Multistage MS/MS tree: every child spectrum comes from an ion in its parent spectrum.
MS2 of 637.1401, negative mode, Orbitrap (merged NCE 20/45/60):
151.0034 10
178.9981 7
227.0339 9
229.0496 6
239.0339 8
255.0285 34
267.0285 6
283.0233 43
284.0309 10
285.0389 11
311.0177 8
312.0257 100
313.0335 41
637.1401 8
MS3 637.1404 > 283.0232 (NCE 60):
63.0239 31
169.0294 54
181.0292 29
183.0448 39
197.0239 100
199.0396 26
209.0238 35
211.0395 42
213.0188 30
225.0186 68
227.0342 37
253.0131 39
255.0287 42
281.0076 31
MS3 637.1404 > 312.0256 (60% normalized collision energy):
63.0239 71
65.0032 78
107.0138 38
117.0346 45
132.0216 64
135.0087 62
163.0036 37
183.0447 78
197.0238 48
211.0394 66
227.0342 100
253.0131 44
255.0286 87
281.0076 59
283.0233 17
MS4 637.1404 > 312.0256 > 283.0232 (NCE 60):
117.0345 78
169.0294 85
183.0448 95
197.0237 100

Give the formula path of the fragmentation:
C28H29O17- -(C13H22O11)-> C15H7O6-
C28H29O17- -(C12H21O10)-> C16H8O7- -(CHO)-> C15H7O6-
{"adduct": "[M-H]-", "formula": "C28H30O17", "class": "Flavonoids / Flavonoid glycosides", "smiles": "O=c1c(OC2OC(CO)C(O)C(O)C2OC2OC(CO)C(O)C(O)C2O)c(-c2ccc(O)cc2)oc2cc3c(c(O)c12)OCO3"}
